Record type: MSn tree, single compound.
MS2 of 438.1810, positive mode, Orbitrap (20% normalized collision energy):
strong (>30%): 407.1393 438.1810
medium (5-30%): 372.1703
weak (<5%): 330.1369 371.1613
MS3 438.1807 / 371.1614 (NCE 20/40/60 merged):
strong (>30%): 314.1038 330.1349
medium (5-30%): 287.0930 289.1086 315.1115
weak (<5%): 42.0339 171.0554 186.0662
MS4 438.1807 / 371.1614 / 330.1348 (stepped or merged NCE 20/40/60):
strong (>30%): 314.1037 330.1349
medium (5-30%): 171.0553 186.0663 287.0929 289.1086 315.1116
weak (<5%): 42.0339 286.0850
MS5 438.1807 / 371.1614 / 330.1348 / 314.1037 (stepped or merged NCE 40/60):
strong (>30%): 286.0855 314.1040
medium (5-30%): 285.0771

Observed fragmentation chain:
C22H25ClN7O+, minus CH6ClN gives C21H19N6O+, minus C2H3N gives C19H16N5O+, minus CH4 gives C18H12N5O+
Question: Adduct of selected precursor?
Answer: [M+H]+
Question: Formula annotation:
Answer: C22H24ClN7O
Question: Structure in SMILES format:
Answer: CNC(=O)c1ccccc1Nc1nc(Nc2ccc(N3CCNCC3)cc2)ncc1Cl
